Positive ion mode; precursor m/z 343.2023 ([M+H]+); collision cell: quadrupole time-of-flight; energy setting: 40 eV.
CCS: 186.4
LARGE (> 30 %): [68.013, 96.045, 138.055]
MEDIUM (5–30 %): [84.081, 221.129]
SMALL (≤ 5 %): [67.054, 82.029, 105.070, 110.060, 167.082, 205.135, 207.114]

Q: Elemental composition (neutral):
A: C20H26N2O3
Q: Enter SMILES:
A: CCc1noc(C)c1C(=O)N1CCC(Oc2c(C)cccc2C)CC1
